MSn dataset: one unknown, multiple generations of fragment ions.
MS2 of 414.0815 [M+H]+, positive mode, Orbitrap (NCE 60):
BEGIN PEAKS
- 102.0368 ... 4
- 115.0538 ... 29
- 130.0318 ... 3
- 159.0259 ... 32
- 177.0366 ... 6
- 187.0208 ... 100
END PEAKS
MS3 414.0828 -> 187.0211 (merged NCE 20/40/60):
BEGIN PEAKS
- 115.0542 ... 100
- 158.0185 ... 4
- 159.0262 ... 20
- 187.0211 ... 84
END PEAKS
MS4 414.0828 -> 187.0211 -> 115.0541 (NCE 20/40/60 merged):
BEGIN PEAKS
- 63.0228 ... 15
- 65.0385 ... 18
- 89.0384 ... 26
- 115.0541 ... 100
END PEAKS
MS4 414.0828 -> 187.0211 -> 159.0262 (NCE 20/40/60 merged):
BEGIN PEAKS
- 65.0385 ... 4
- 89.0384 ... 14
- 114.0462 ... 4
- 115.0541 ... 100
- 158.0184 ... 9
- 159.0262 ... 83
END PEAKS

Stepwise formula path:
C21H20NO4S2+ -(C10H13NO3S)-> C11H7OS+ -(CO)-> C10H7S+
Candidate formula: C21H19NO4S2
Structure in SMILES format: COc1ccc(S(=O)(=O)C2CN(C(=O)c3ccc(-c4cccs4)cc3)C2)cc1
